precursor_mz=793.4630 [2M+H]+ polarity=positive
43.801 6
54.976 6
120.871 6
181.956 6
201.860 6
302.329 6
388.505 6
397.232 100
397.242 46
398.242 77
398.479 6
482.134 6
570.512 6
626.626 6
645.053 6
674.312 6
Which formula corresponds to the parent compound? C21H28N6O2. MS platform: Bruker timsTOF Pro 2. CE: 40 eV. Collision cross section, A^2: 281.4.
